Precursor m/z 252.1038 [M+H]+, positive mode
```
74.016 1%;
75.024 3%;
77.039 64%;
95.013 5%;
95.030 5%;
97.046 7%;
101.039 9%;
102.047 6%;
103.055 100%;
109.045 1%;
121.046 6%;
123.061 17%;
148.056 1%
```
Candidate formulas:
C10H15F2NO4 (-1.6 ppm), C13H14FNO3 (+3.0 ppm), C6H11F2N7O2 (+9.1 ppm); 15 CHNOPSFCl formulas within 10 ppm
Molecular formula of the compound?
C13H14FNO3
Major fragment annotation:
123.061 C8H8F+, 101.039 C8H5+, 97.046 C6H6F+
Give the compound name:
1-{[2-(2-fluorophenyl)ethyl]carbamoyl}cyclopropane-1-carboxylic acid
Putative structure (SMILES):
O=C(O)C1(C(=O)NCCc2ccccc2F)CC1
MS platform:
Bruker timsTOF Pro 2
Energy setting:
60 eV
CCS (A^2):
151.4
